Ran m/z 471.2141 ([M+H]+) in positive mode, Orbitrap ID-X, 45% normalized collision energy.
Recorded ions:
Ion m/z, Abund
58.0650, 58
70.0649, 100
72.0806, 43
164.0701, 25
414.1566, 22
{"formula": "C26H26N6O3", "name": "Poseltinib", "smiles": "C=CC(=O)Nc1cccc(Oc2nc(Nc3ccc(N4CCN(C)CC4)cc3)nc3ccoc23)c1"}
